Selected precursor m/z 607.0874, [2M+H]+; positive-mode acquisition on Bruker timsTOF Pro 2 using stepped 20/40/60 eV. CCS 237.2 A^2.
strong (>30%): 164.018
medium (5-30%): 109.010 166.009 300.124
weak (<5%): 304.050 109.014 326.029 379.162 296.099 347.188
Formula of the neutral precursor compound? C15H13NO2S2
Give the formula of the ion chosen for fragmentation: C30H27N2O4S4+
Can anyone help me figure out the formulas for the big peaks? 164.018 C8H6NOS+, 109.010 C6H5S+
Sum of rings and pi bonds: 10
What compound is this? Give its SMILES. c1(CS(=O)c2cccc(C)c2)ncc(-c2cccs2)o1
